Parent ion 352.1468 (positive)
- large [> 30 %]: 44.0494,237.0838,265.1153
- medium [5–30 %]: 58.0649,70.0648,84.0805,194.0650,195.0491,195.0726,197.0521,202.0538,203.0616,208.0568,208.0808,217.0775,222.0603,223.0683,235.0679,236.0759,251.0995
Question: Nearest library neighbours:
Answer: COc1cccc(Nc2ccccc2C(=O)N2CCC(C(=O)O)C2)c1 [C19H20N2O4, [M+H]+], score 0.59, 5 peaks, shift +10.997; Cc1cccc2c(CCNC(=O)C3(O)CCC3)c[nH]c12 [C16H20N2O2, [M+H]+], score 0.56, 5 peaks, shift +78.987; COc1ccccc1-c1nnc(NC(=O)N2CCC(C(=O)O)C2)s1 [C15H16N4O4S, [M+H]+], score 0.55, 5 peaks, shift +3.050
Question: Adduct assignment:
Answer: [M+H]+
Question: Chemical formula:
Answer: C17H19F2N3O3
Question: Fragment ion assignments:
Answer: 265.1153 C14H15F2N2O+, 237.0838 C12H11F2N2O+, 223.0683 C11H9F2N2O+, 222.0603 C11H8F2N2O+, 217.0775 C12H10FN2O+, 203.0616 C11H8FN2O+, 194.0650 C10H8F2N2+, 44.0494 C2H6N+
Question: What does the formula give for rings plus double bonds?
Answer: 9
Question: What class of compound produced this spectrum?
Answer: Organoheterocyclic compounds > Quinolines and derivatives > Quinoline carboxylic acids
Question: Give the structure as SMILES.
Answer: CCn1cc(C(=O)O)c(=O)c2cc(F)c(N3CCNC(C)C3)c(F)c21
Question: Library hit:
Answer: lomefloxacin
Question: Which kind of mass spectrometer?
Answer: Orbitrap ID-X
Question: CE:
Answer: NCE 60%
